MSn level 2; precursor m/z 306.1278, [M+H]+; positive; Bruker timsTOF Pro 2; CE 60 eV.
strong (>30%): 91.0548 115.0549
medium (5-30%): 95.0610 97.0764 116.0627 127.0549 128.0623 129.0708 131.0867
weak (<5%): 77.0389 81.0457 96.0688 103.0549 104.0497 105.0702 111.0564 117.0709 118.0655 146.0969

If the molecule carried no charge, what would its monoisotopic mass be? 305.1198. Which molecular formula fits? C15H19N3O2S. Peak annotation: 116.0627 C9H8+, 115.0549 C9H7+, 91.0548 C7H7+. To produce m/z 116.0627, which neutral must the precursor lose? C6H12N3O2S. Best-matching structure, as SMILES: Cc1cnn(C)c1S(=O)(=O)N1CCCC1c1ccccc1.
